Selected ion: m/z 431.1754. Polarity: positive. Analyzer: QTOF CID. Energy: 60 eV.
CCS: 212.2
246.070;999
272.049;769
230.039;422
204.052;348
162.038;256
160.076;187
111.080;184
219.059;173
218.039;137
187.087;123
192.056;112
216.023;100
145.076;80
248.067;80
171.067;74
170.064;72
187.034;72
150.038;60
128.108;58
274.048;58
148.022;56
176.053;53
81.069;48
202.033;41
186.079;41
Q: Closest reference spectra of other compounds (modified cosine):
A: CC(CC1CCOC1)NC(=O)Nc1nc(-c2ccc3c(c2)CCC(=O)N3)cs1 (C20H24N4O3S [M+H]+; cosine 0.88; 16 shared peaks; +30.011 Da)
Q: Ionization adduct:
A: [M+H]+
Q: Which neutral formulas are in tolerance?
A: C16H30O13 (-1.2 ppm), C21H26N4O4S (+1.5 ppm), C15H27N8O3PS (+3.9 ppm), C14H26F3N6O4P (-5.6 ppm), C16H29F6O4P (-6.1 ppm); 181 CHNOPSFCl formulas within 10 ppm
Q: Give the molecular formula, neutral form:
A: C21H26N4O4S
Q: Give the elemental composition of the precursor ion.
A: C21H27N4O4S+
Q: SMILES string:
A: COC1(C(C)NC(=O)Nc2nc(-c3ccc4c(c3)CCC(=O)N4)cs2)CCOCC1
